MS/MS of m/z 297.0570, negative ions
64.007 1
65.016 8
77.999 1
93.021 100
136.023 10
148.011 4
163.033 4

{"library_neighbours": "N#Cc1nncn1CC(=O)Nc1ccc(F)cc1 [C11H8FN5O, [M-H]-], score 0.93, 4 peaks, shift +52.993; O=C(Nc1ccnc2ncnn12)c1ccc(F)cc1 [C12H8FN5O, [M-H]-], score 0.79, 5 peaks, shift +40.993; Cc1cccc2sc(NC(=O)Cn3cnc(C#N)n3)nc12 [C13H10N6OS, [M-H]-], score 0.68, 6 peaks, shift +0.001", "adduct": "[M-H]-", "neutral_mass": "298.0637", "formula": "C13H10N6OS", "precursor_ion": "C13H9N6OS-", "fragments": "163.033 C8H7N2S-, 148.011 C7H4N2S-, 136.023 C7H6NS-, 93.021 C3HN4-, 65.016 C3HN2-", "smiles": "c12cc(C)ccc1nc(NC(=O)Cn1cnc(C#N)n1)s2", "instrument": "Bruker timsTOF Pro 2", "collision_energy": "60 eV", "ccs": "168.1"}
